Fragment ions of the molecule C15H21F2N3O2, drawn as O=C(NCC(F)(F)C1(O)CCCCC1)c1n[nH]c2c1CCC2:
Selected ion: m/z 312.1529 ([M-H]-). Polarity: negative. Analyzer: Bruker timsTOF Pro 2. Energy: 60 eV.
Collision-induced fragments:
+++ (over 30%): 92.0505 [C6H6N-],107.0619 [C6H7N2-],118.0661,120.0819,146.0361
++ (5 to 30%): 105.0460 [C6H5N2-],132.0571 [C7H6N3-],198.0672
CCS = 173.3
